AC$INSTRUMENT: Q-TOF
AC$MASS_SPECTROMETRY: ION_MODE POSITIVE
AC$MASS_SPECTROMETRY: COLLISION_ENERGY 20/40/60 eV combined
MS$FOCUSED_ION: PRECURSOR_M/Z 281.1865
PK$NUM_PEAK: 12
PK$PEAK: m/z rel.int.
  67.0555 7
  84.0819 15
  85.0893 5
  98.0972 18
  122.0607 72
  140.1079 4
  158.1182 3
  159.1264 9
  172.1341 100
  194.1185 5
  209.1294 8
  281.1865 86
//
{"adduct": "[M+H]+", "candidate_formulas": "C15H24N2O3 (+1.9 ppm), C12H25FN2O4 (-2.2 ppm), C13H21FN6 (-7.0 ppm), C15H27ClF2 (+8.2 ppm); 12 CHNOPSFCl formulas within 10 ppm", "formula": "C15H24N2O3", "precursor_ion": "C15H25N2O3+", "fragments": "172.1341 C9H18NO2+, 159.1264 C8H17NO2+, 122.0607 C7H8NO+, 98.0972 C6H12N+, 84.0819 C5H10N+", "smiles": "C(c1ncc(C2CC2)o1)N1CC(COC)OC(C)(C)C1"}
